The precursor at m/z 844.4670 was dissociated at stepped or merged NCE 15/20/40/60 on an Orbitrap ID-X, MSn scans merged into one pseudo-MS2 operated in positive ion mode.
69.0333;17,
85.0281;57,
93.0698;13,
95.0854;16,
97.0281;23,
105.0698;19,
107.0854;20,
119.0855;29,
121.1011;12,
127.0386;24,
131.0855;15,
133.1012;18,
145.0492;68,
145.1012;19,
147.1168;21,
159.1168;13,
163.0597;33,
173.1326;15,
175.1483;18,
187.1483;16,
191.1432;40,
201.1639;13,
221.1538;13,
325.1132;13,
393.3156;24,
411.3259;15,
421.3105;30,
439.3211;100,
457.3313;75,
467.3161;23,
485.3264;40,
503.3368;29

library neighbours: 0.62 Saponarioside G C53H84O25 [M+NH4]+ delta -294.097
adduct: [M+NH4]+
formula: C42H66O16
smiles: CC1CCC2(C(=O)OC3OC(COC4OC(CO)C(O)C(O)C4O)C(O)C(O)C3O)CCC3(C)C(=CCC4C5(C)CCC(O)C(C)(C(=O)O)C5CCC43C)C2C1(C)O
